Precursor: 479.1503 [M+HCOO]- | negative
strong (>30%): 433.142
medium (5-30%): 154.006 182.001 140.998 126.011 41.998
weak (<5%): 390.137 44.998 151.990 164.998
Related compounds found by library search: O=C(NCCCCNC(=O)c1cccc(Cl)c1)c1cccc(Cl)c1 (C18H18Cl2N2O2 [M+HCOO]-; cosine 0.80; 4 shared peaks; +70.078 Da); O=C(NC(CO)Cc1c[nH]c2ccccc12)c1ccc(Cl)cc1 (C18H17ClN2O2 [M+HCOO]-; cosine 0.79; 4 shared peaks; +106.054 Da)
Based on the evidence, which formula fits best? C21H24ClFN4O3
Write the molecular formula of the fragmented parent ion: C22H25ClFN4O5-
Notable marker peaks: 41.998 = cyanate
So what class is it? N-phenylureas
Identify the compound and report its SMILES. CC1CN(Cc2ccc(F)cc2)CCN1C(=O)COc1ccc(Cl)cc1NC(N)=O
Instrument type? Orbitrap ID-X
Collision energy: NCE 15/20/60 merged
